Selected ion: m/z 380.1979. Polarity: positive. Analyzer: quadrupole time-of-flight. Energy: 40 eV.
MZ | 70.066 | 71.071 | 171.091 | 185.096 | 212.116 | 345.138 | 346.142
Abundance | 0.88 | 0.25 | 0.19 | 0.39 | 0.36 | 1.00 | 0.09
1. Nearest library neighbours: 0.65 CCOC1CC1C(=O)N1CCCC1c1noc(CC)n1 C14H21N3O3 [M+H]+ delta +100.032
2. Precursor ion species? [M+H]+
3. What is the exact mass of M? 379.1896
4. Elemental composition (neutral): C22H25N3O3
5. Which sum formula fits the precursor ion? C22H26N3O3+
6. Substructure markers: 70.066 = pyrrolinium (proline/pyrrolidine immonium)
7. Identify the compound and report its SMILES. CC(=O)N(C)c1cccc(NC(=O)C2CCCN2C(=O)Cc2ccccc2)c1
